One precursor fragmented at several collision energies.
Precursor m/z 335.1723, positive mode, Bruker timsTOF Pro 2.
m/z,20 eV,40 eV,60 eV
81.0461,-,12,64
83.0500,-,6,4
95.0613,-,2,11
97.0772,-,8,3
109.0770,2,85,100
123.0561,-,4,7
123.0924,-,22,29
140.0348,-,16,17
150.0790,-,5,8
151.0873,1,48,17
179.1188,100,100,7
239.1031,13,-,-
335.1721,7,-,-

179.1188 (C10H15N2O+) rules the low-energy spectrum, and 109.0770 (C6H9N2+) rules the high-energy one.
Precursor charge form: [M+H]+. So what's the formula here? C16H22N4O4. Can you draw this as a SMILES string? CCn1cc(C2OCCCC2NC(=O)c2cc(COC)on2)cn1.
